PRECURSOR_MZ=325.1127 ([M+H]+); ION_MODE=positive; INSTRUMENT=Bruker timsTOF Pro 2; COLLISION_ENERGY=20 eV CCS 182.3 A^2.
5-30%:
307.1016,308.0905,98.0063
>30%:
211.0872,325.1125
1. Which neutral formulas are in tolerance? C17H16N4OS (+2.9 ppm), C12H16F4N4S (+6.9 ppm), C14H26ClO2PS (-7.8 ppm), C14H12N8O2 (-8.9 ppm); 62 CHNOPSFCl formulas within 10 ppm
2. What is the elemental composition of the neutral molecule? C17H16N4OS
3. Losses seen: H2O (water) to 307.1016
4. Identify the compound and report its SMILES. O=C(NCc1nccs1)c1cc(C2CC2)nn1-c1ccccc1
